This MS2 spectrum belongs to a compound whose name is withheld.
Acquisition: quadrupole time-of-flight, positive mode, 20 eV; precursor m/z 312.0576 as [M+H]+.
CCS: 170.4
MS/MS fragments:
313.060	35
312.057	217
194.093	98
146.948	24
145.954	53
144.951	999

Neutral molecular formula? C13H14ClN3O2S. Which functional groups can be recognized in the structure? amide, piperidine, thiophene, aryl chloride. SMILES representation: Clc1ccc(C(=O)N2CCC(c3nc(C)no3)CC2)s1.
